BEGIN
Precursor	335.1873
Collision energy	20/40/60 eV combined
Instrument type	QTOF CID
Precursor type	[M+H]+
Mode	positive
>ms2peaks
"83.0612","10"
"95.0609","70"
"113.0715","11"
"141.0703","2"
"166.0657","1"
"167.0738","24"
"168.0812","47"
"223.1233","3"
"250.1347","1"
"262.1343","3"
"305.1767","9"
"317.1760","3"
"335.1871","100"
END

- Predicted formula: C20H22N4O
- Report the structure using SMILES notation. Cn1nccc1C1OCCC1NCc1cccc(-c2cccnc2)c1
